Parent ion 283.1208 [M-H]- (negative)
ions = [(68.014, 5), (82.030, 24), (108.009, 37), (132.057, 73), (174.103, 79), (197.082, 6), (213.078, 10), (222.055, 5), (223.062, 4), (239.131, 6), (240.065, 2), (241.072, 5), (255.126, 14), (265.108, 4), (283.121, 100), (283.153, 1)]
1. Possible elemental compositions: C8H16N10S (+0.2 ppm), C7H18ClFN8O (+1.6 ppm), C15H16N4O2 (+2.6 ppm), C11H21FO7 (+3.3 ppm), C8H21FN6S2 (+9.7 ppm); 25 CHNOPSFCl formulas within 10 ppm
2. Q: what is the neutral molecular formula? C15H16N4O2
3. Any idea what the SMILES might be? CC(C)n1c(NC(=O)Cc2ccon2)nc2ccccc21
4. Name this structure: 2-(1,2-oxazol-3-yl)-N-[1-(propan-2-yl)-1H-1,3-benzodiazol-2-yl]acetamide
5. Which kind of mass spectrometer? Bruker timsTOF Pro 2
6. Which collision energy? 20 eV
7. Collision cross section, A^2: 169.2
